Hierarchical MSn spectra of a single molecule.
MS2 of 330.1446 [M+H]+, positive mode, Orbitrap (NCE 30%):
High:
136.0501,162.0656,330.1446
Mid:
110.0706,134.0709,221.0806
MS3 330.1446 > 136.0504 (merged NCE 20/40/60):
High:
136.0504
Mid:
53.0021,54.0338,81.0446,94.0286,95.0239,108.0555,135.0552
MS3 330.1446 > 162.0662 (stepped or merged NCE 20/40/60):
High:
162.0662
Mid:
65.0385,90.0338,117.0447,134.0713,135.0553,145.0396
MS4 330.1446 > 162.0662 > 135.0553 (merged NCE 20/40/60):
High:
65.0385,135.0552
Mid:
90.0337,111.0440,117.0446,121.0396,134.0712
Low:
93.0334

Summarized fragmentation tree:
C17H20N3O4+ -(C11H14O3)-> C6H6N3O+
C17H20N3O4+ -(C9H12O3)-> C8H8N3O+ -(CHN)-> C7H7N2O+
{"formula": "C17H19N3O4", "smiles": "COc1cc(C2CC(=O)c3cnc(N)nc3C2)cc(OC)c1OC", "name": "2-amino-7-(3,4,5-trimethoxyphenyl)-7,8-dihydroquinazolin-5(6H)-one"}
